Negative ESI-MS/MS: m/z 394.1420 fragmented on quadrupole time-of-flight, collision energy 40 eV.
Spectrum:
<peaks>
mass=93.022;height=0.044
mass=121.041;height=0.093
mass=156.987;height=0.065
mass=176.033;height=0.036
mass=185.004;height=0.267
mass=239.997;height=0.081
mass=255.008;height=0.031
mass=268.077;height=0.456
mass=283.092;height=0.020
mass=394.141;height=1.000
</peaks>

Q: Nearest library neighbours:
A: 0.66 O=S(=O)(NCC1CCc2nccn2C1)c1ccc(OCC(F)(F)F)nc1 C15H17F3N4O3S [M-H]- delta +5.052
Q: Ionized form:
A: [M-H]-
Q: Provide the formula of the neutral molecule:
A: C16H24F3N3O3S
Q: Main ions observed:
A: 268.077 C11H14N3O3S-; 239.997 C7H5F3NO3S-; 93.022 C5H3NO-
Q: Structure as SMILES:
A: CCCN1CCC(CNS(=O)(=O)c2ccc(OCC(F)(F)F)nc2)CC1
